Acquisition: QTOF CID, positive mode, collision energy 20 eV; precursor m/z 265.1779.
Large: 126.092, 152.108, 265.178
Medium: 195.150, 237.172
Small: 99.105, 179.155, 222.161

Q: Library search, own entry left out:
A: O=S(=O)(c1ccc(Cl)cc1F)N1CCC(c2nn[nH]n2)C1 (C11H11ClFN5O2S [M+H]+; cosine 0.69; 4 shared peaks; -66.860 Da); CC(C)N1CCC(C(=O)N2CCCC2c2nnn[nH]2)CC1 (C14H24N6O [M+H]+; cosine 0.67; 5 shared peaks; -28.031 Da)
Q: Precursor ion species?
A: [M+H]+
Q: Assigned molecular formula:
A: C12H20N6O
Q: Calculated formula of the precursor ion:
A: C12H21N6O+
Q: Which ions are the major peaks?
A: 195.150 C11H19N2O+, 179.155 C11H19N2+, 152.108 C9H14NO+, 126.092 C7H12NO+
Q: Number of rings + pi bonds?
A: 6
Q: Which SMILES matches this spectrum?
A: CN(C)CC1(C(=O)N2CCCC2c2nnn[nH]2)CC1
